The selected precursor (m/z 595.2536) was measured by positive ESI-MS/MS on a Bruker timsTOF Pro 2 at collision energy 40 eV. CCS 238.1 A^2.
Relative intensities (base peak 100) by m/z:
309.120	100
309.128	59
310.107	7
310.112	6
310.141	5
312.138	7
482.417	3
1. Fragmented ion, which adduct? [2M+Na]+
2. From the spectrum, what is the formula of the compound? C16H18N2O3
